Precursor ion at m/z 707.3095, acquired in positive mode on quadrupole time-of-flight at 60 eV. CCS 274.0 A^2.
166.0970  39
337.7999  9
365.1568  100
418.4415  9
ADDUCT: [2M+Na]+
FORMULA: C17H19FN6O
PRECURSOR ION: C34H38F2N12NaO2+
SMILES: CCn1nc(C)c(NC(=O)Nc2cnn(-c3ccccc3F)c2)c1C
